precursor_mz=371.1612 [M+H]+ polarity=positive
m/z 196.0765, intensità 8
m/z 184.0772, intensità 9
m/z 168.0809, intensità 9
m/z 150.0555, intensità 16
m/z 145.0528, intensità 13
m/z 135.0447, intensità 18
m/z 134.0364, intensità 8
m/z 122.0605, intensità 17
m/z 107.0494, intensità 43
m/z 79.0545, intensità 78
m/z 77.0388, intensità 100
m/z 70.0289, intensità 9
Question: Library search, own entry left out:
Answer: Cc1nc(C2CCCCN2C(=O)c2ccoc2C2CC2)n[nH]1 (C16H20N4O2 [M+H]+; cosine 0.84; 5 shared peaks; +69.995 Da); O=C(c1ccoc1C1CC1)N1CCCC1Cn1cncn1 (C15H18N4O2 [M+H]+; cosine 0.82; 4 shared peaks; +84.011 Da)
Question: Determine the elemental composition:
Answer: C20H22N2O5
Question: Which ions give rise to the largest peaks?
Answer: 135.0447 C8H7O2+; 122.0605 C7H8NO+; 107.0494 C7H7O+; 79.0545 C6H7+; 77.0388 C6H5+
Question: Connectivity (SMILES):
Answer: COc1ccc(C(=O)N2CCOCC2)cc1NC(=O)C1CC1c1ccco1
Question: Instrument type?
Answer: Bruker timsTOF Pro 2
Question: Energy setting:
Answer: 60 eV
Question: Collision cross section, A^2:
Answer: 197.5
